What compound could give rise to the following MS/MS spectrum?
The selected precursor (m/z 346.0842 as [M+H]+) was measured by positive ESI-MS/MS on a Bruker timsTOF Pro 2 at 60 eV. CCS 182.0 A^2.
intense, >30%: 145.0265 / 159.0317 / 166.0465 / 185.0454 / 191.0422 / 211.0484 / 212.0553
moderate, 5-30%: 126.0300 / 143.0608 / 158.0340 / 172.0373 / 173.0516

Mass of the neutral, [M+H]+ basis: 346.0842 - 1.0073 = 345.0769 Da
formula_candidates=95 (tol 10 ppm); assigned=C14H14F3N3O2S; error=+3.0 ppm; rdbe=8
Key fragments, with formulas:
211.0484 C10H6F3N2+, loss of C4H9NO2S
145.0265 C7H4F3+, loss of C7H11N3O2S
143.0608 C9H7N2+, loss of C5H8F3NO2S
We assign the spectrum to N-(1-methylcyclopropyl)-1-[3-(trifluoromethyl)phenyl]-1H-pyrazole-4-sulfonamide, formula C14H14F3N3O2S, SMILES CC1(NS(=O)(=O)c2cnn(-c3cccc(C(F)(F)F)c3)c2)CC1.
